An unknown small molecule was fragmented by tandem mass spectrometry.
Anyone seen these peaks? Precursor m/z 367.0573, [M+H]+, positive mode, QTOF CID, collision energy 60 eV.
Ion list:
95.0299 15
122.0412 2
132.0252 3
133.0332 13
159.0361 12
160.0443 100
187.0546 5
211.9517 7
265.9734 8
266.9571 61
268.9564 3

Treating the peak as [M+H]+ leaves a neutral of 367.0573 - 1.0073 = 366.0500 Da.
Allowing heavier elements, C15H16BrFN4O fits at +2.4 ppm (RDBE 9).
Top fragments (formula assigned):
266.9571 C10H5BrFN2O+, loss of C5H12N2
265.9734 C10H6BrFN3+, loss of C5H11NO
160.0443 C9H5FN2+, loss of C6H12BrN2O
159.0361 C9H4FN2+, loss of C6H13BrN2O
95.0299 C6H4F+, loss of C9H13BrN4O
Structural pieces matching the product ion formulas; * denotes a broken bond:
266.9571 *C(=O)c1nn(-c2ccc(F)cc2)cc1Br
160.0443 *c1cn(-c2ccc(F)cc2)nc1*
159.0361 *c1cn(-c2ccc(F)cc2)nc1*
95.0299 *c1ccc(F)cc1
Output: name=1-[4-bromo-1-(4-fluorophenyl)-1H-pyrazole-3-carbonyl]-1,4-diazepane; formula=C15H16BrFN4O; smiles=O=C(c1nn(-c2ccc(F)cc2)cc1Br)N1CCCNCC1
